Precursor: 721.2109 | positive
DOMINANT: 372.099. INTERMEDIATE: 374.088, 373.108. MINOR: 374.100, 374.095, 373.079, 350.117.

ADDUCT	[2M+Na]+
FORMULA	C16H19N3O4S
INSTRUMENT	Bruker timsTOF Pro 2
COLLISION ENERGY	40 eV
CCS	247.2
